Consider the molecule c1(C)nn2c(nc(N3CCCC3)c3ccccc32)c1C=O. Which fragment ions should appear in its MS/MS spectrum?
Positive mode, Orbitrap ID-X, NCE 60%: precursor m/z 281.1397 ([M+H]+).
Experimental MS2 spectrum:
**strong** 279.1242
**medium** 55.0542, 143.0603, 170.0712, 182.0713, 209.0822, 211.0979, 225.0773, 225.1136, 237.0772, 239.0928, 251.1290, 281.1399
**weak** 210.0661, 210.0905
